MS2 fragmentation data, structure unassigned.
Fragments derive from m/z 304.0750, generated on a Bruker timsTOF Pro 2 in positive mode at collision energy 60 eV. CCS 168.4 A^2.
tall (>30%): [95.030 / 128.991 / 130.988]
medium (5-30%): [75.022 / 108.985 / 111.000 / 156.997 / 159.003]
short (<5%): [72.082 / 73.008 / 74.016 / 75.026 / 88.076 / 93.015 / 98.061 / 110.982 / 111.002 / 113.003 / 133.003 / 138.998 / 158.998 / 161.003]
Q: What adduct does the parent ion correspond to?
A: [M+H]+
Q: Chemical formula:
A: C13H15ClFNO4
Q: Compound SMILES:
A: c1cc(F)c(Cl)cc1OCC(=O)N(CC)CCC(=O)O
